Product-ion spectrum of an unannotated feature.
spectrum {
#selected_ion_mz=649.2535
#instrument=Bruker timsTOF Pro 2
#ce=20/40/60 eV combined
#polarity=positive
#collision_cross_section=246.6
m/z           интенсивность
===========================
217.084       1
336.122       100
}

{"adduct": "[2M+Na]+", "formula": "C18H19NO4", "smiles": "CC(C)OCc1ccc(C(=O)Nc2ccccc2C(=O)O)cc1"}
